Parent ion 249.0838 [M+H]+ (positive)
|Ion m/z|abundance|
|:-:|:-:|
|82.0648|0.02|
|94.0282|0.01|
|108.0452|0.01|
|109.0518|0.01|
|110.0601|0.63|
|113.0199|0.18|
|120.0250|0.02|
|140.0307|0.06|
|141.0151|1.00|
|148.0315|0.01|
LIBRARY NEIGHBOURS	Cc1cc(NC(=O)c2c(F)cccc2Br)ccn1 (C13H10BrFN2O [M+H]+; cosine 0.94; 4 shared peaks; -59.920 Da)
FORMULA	C13H10F2N2O
FRAGMENTS	141.0151 C7H3F2O+; 140.0307 C7H4F2N+; 113.0199 C6H3F2+
SMILES	Cc1cnccc1NC(=O)c1c(F)cccc1F
INSTRUMENT	Bruker timsTOF Pro 2
COLLISION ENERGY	40 eV
CCS	151.2
